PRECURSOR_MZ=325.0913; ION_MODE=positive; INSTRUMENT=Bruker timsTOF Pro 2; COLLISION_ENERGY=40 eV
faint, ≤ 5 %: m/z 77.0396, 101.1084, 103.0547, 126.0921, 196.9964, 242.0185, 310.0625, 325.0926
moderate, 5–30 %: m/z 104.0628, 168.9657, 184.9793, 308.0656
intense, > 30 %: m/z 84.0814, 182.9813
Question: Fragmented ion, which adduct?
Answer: [M+H]+
Question: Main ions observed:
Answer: 308.0656 C15H19BrNO+, 182.9813 C8H8Br+, 168.9657 C7H6Br+, 126.0921 C7H12NO+, 104.0628 C8H8+, 103.0547 C8H7+, 84.0814 C5H10N+
Question: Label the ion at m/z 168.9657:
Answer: C7H6Br+
Question: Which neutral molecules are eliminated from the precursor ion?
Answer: H3N (ammonia) to 308.0656
Question: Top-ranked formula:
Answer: C15H21BrN2O
Question: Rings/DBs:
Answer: 6
Question: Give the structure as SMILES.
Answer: C(N)C1CCCN1C(=O)CC(C)c1ccccc1Br
